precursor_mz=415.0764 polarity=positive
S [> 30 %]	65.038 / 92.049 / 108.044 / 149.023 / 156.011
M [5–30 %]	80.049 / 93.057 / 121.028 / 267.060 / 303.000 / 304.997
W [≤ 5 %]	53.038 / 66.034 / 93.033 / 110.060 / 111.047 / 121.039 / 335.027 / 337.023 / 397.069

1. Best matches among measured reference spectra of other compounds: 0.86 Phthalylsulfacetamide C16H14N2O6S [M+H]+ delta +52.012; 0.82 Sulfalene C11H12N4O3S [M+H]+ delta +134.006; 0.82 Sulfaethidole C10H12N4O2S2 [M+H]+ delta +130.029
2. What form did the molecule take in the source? [M+H]+
3. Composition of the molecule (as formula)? C20H15FN2O5S
4. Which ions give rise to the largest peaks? 156.011 C6H6NO2S+; 149.023 C8H5O3+; 92.049 C6H6N+
5. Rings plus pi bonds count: 14
6. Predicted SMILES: O=C(O)c1ccccc1C(=O)Nc1ccc(S(=O)(=O)Nc2ccc(F)cc2)cc1
7. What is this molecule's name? 2-({4-[(4-fluoroanilino)sulfonyl]anilino}carbonyl)benzoic acid
8. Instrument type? Orbitrap ID-X, MSn scans merged into one pseudo-MS2
9. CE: stepped or merged NCE 15/20/40/60
